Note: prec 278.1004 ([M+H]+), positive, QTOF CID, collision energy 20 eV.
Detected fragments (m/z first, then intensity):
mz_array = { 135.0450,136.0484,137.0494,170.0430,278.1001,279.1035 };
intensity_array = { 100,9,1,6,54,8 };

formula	C12H14F3NO3
groups	amide, alcohol, methoxy, benzene ring, trifluoromethyl
smiles	COc1ccc(C(=O)N(C)CC(O)C(F)(F)F)cc1
